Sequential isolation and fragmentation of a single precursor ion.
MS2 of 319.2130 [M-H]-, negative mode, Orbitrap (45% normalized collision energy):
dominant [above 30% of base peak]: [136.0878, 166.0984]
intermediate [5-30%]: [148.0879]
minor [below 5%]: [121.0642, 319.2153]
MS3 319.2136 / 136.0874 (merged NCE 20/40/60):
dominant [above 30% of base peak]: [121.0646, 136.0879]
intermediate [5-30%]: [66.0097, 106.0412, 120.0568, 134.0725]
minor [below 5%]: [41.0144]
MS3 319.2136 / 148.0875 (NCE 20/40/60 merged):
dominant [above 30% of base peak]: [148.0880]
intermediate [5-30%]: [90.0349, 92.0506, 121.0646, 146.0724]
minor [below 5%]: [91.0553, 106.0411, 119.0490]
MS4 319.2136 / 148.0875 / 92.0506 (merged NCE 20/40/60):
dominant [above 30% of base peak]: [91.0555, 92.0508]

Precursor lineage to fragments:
C17H27N4O2-, minus C10H17NO2 gives C7H10N3-
C17H27N4O2-, minus C9H17NO2 gives C8H10N3-, minus C2H4N2 gives C6H6N-
{"formula": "C17H28N4O2", "name": "N-(3-cyclopentylpropyl)-2-[5-(oxan-4-yl)-4H-1,2,4-triazol-3-yl]acetamide", "smiles": "C1COCCC1c1n[nH]c(CC(=O)NCCCC2CCCC2)n1"}
